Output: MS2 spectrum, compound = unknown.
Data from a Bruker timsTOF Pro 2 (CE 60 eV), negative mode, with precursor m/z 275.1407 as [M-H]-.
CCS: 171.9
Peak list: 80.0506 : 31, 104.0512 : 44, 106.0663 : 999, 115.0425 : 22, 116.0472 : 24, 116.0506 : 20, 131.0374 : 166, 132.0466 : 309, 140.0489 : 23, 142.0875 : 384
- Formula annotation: C15H20N2O3
- Write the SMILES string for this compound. Cc1ccncc1CC(=O)N1CCC(C)(C(=O)O)CC1
